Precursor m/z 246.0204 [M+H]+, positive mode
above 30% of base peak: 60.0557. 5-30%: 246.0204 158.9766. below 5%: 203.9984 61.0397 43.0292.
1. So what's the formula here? C9H9Cl2N3O
2. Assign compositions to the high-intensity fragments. 158.9766 C7H5Cl2+; 60.0557 CH6N3+
3. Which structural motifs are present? guanidine, benzene ring, aryl chloride
4. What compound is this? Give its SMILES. NC(N)=NC(=O)Cc1c(Cl)cccc1Cl
5. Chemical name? guanfacine
6. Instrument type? Orbitrap ID-X
7. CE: 20% (normalized)
